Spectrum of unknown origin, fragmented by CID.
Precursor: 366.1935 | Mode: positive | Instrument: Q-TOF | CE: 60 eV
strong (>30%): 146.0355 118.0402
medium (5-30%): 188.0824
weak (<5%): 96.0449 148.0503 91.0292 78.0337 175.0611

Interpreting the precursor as [M+H]+ gives M = 366.1935 - 1.0073, i.e. 365.1862 Da.
Formula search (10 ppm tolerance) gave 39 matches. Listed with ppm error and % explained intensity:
C20H23N5O2 +2.9 ppm, 100%
C15H24ClN9 +5.2 ppm, 100%
C15H21F2N9 -7.1 ppm, 100%
The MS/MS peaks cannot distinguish C20H23N5O2 from C15H24ClN9. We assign C20H23N5O2 (+2.9 ppm error, RDBE 12).
Breaking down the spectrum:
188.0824 C10H10N3O+, loss of C10H14N2O
146.0355 C7H4N3O+, loss of C13H20N2O
118.0402 C6H4N3+, loss of C14H20N2O2
Substructure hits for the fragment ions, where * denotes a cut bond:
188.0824 *C(=O)c1cnc2c(cnn2C(C)C)c1
146.0355 *C(=O)c1cnc2c(cnn2*)c1
118.0402 *c1cnc2c(cnn2*)c1
Final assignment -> 2-({1-[1-(propan-2-yl)-1H-pyrazolo[3,4-b]pyridine-5-carbonyl]piperidin-4-yl}oxy)pyridine, C20H23N5O2, CC(C)n1ncc2cc(C(=O)N3CCC(Oc4ccccn4)CC3)cnc21
